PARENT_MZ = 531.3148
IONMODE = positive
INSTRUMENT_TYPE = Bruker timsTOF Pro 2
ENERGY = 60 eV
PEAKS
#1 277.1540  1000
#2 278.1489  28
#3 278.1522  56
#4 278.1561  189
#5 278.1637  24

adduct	[2M+Na]+
formula	C13H22N2O3
